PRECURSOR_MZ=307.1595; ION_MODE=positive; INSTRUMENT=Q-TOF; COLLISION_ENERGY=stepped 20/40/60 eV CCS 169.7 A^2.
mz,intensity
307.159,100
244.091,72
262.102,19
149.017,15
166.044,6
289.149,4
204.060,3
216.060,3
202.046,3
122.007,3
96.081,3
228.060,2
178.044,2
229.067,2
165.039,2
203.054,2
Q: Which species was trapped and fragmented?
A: [M+H]+
Q: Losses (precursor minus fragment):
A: H2O (water) to 289.149; C2H7N (dimethylamine or ethylamine) to 262.102
Q: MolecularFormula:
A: C15H22N4OS
Q: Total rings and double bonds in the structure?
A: 7
Q: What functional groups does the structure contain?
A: alcohol, tertiary amine, aniline nitrogen, piperidine, thiophene, pyrimidine
Q: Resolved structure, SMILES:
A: Cc1cc2c(N3CCCC(O)(CN(C)C)C3)ncnc2s1
